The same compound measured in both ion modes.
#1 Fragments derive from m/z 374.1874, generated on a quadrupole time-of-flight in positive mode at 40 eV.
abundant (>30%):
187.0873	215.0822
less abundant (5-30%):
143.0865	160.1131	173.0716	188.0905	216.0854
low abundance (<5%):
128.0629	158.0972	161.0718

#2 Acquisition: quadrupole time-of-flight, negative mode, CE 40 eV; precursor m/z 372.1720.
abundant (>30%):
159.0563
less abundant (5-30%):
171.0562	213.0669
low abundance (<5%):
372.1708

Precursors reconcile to 373.1801 from 374.1874 as [M+H]+, 373.1793 from 372.1720 as [M-H]-.
{"formula": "C23H23N3O2", "fragments": "from the [M-H]- precursor, 213.0669 C12H9N2O2-, 171.0562 C10H7N2O-, 159.0563 C9H7N2O-", "smiles": "O=C(CCCc1nc2ccccc2c(=O)[nH]1)N1Cc2ccccc2C2(CC2)C1"}
